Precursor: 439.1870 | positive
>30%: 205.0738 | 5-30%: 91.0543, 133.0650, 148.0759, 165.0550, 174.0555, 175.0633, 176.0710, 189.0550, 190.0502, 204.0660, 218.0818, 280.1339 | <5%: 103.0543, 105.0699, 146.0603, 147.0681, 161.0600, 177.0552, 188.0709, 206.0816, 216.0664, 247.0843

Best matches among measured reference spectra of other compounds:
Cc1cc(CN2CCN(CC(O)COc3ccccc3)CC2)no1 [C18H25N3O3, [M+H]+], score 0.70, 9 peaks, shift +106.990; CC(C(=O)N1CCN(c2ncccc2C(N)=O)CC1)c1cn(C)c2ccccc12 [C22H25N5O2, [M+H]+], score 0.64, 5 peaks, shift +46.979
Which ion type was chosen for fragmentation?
[M+H]+
Monoisotopic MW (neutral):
438.1791
What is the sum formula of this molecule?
C24H26N2O6
Formula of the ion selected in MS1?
C24H27N2O6+
Identify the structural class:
Organoheterocyclic compounds > Benzodioxoles
2D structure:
COc1cc(CC(=CNC(C)=O)N(CC(=O)Cc2ccccc2)C(C)=O)cc2c1OCO2
Record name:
Brasiliamide A
Instrument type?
Orbitrap ID-X
CE:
NCE 60
